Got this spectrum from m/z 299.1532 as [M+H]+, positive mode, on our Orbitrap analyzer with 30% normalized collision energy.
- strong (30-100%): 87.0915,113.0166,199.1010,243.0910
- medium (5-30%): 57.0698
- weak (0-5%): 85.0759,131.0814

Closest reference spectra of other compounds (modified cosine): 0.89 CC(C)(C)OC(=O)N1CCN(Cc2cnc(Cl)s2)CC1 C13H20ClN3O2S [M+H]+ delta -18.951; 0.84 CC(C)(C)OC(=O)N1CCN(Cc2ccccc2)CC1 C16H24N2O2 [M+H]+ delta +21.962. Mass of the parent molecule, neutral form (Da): 298.1463. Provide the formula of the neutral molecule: C13H22N4O2S. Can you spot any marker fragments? 57.0698 = butyl cation. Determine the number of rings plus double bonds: 5. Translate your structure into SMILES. CC(C)(C)OC(=O)N1CCN(Cc2csc(N)n2)CC1.
